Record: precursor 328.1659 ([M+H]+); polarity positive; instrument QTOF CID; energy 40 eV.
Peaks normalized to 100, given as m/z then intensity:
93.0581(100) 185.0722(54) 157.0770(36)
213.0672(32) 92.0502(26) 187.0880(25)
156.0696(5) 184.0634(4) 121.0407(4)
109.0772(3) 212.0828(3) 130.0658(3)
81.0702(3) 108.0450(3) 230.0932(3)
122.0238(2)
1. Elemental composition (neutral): C18H21N3O3
2. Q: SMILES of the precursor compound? O=C(NC1CCC(O)CC1)c1ncccc1OCc1ccncc1
